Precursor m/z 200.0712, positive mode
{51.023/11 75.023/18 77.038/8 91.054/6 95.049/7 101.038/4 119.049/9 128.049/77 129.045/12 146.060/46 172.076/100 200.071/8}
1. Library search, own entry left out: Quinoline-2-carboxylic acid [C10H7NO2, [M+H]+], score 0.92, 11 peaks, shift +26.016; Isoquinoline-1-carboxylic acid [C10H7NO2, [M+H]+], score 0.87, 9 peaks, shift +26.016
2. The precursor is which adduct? [M+H-H2O]+
3. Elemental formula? C12H11NO3
4. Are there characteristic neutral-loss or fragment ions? 77.038 = phenyl
5. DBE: 8
6. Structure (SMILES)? CC(C(=O)O)n1ccc2ccccc2c1=O
7. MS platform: Orbitrap ID-X, MSn scans merged into one pseudo-MS2
8. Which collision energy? stepped or merged NCE 20/30/40/60
